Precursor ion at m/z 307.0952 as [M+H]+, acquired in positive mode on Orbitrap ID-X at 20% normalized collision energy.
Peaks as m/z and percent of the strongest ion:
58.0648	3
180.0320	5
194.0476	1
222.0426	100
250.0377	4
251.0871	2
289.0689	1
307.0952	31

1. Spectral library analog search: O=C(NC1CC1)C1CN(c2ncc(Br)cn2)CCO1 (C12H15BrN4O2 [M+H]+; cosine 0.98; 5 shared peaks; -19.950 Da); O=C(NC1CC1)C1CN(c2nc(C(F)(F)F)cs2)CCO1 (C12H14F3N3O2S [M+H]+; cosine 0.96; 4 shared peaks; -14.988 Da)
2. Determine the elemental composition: C14H15ClN4O2
3. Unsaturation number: 9
4. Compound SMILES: N#Cc1cnc(N2CCOC(C(=O)NC3CC3)C2)c(Cl)c1
